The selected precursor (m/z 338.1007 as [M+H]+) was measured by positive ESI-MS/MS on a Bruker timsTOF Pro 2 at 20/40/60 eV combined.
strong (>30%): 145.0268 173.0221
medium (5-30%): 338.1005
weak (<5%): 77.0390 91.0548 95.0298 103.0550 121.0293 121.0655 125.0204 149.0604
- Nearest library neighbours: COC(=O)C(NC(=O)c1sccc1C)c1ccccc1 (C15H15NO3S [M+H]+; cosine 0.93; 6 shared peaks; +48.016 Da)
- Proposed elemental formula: C17H14F3NO3
- What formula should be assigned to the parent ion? C17H15F3NO3+
- Fragmentation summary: 173.0221 C8H4F3O+, 145.0268 C7H4F3+
- Inferred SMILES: O=C(NCC1COc2ccccc2O1)c1ccc(C(F)(F)F)cc1
